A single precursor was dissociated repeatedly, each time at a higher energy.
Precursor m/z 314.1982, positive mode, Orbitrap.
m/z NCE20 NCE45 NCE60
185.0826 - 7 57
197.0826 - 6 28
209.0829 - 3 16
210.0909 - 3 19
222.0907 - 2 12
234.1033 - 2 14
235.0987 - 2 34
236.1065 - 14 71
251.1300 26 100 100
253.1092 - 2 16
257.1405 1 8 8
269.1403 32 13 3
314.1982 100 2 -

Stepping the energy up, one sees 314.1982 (C17H24N5O+) lose its lead to 251.1300 (C15H15N4+).
So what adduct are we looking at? [M+H]+. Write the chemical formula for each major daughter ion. 269.1403 C15H17N4O+; 253.1092 C14H13N4O+; 251.1300 C15H15N4+; 235.0987 C14H11N4+; 234.1033 C15H12N3+; 209.0829 C12H9N4+; 197.0826 C11H9N4+; 185.0826 C10H9N4+. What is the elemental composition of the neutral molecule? C17H23N5O. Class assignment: Quinolines and derivatives / Imidazoquinolines. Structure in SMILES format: CCNCc1nc2c(N)nc3ccccc3c2n1CC(C)(C)O. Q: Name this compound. Gardiquimod.
